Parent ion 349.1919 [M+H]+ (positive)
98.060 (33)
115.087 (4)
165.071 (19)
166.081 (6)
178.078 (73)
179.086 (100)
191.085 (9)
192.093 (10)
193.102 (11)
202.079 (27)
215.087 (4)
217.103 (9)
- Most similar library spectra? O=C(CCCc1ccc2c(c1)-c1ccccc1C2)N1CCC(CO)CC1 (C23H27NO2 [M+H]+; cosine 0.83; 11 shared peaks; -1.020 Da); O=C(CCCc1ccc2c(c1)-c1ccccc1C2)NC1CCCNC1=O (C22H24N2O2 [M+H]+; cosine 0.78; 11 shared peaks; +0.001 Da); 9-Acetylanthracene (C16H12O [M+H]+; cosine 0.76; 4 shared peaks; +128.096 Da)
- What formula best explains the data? C22H24N2O2
- What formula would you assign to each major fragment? 179.086 C14H11+, 178.078 C14H10+, 98.060 C5H8NO+
- Structure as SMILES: O=C1CCC(NC(=O)CCCc2ccc3c(c2)-c2ccccc2C3)CN1
- MS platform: Bruker timsTOF Pro 2
- Energy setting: 60 eV
- Collision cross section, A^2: 174.9
